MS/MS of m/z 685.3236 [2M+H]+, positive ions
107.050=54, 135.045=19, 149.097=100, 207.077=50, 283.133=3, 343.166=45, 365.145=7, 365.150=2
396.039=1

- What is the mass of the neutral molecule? 342.1580
- Formula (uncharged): C19H22N2O4
- Main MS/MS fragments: 207.077 C10H11N2O3+; 149.097 C10H13O+; 107.050 C7H7O+
- Class-specific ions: 135.045 = methylenedioxybenzyl or methoxybenzoyl; 107.050 = hydroxybenzyl
- Calculate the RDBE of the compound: 10
- Functional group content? urea, benzene ring
- Connectivity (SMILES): CC(C)Oc1ccc(CNC(=O)NCc2ccc3c(c2)OCO3)cc1
- Instrument: Bruker timsTOF Pro 2
- Collision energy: 40 eV
- CCS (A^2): 257.0
